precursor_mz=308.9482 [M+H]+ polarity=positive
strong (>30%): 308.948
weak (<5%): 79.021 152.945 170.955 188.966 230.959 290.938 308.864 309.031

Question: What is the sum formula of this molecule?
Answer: C9H4BrF3N2O2
Question: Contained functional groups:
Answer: carboxylic acid; pyridine; imidazole; trifluoromethyl; aryl bromide
Question: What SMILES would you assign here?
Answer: O=C(O)c1cn2cc(Br)cc(C(F)(F)F)c2n1
Question: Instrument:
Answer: Orbitrap ID-X
Question: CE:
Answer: NCE 20%
